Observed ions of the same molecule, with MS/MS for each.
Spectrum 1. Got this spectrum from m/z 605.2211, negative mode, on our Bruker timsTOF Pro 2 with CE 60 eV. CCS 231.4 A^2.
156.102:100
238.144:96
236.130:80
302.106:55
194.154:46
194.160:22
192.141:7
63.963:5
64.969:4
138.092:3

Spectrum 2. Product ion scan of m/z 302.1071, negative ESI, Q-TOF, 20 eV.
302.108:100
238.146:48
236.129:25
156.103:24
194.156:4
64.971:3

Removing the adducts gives 303.1142 from 605.2211 as [2M-H]-; 303.1144 from 302.1071 as [M-H]-.
{"formula": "C13H21NO5S", "fragments": "from the [M-H]- precursor, 238.146 C13H20NO3-, 236.129 C13H18NO3-, 194.156 C12H20NO-, 156.103 C8H14NO2-, 64.971 HO2S-", "smiles": "O=C(O)CCC1CCCCN1C(=O)C1CCS(=O)(=O)C1"}
